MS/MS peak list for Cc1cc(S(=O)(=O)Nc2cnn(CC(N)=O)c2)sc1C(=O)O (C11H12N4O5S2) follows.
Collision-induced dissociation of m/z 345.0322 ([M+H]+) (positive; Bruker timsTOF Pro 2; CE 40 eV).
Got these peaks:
high: 94.0403 [C4H4N3+] 111.0668 [C4H7N4+] 170.9574 [C6H3O2S2+] 188.9678 [C6H5O3S2+] 204.9630 [C6H5O4S2+] 300.0112 [C10H10N3O4S2+]. mid: 68.0364 [C3H4N2+] 83.0470 84.0554 [C3H6N3+] 85.0398 94.9950 [C5H3S+] 125.0065 [C6H5OS+] 139.0616 [C5H7N4O+] 141.0012 [C6H5O2S+] 156.9960 270.0007 [C9H8N3O3S2+].
